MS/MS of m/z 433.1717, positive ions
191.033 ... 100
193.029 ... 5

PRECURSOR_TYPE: [M+H]+. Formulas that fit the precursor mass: C16H28F4N4OS2 (+0.8 ppm), C21H25FN4O3S (+3.0 ppm), C25H25N2O3P (+9.6 ppm); 191 CHNOPSFCl formulas within 10 ppm. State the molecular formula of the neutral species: C21H25FN4O3S. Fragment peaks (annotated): 191.033 C11H8FS+. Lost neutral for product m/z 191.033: C10H18N4O3. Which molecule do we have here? 2-acetamido-N-[2-(4-{[5-(2-fluorophenyl)thiophen-2-yl]methyl}piperazin-1-yl)-2-oxoethyl]acetamide. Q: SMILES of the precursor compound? CC(=O)NCC(=O)NCC(=O)N1CCN(Cc2ccc(-c3ccccc3F)s2)CC1. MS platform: Bruker timsTOF Pro 2. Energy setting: 40 eV. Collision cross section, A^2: 197.6.
